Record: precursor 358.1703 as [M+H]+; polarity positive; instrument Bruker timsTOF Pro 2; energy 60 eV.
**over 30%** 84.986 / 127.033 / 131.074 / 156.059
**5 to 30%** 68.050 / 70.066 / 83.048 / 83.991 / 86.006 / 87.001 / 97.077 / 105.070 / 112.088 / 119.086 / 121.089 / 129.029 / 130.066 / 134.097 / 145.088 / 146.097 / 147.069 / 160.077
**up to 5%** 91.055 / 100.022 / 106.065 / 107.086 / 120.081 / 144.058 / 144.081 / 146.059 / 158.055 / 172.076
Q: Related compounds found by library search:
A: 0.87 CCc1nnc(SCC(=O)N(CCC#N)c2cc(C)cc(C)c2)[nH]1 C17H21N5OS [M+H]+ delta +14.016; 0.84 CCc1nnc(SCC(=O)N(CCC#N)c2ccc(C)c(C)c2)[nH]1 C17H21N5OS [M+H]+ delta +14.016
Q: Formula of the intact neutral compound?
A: C18H23N5OS
Q: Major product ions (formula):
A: 156.059 C6H10N3S+, 127.033 C5H7N2S+, 84.986 C2HN2S+
Q: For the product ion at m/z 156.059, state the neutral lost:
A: C12H14N2O
Q: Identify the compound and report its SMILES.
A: CCCc1nnc(SCC(=O)N(CCC#N)c2cc(C)cc(C)c2)[nH]1
